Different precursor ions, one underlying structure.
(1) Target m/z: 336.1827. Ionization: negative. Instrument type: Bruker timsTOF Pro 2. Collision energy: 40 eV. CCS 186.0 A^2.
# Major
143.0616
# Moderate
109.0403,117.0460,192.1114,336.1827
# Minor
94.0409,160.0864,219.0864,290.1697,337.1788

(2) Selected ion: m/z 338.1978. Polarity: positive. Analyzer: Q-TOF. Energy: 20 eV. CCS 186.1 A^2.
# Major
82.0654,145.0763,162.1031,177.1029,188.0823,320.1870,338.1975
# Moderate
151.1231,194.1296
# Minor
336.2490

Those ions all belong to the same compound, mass 337.1900 from 336.1827 as [M-H]-; 337.1905 from 338.1978 as [M+H]+.
Deduce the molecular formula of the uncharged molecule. C19H23N5O
Fragment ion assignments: from the [M-H]- precursor, 160.0864 C9H10N3-; 143.0616 C9H7N2-; 117.0460 C7H5N2-; 109.0403 C5H5N2O-
Annotation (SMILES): CC(NC(=O)c1cccn1C1CCNCC1)c1nc2ccccc2[nH]1
